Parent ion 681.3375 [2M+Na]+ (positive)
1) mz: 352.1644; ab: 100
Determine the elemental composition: C18H23N3O3
What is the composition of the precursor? C36H46N6NaO6+
Which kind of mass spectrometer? Bruker timsTOF Pro 2
Which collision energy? stepped 20/40/60 eV
CCS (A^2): 247.4
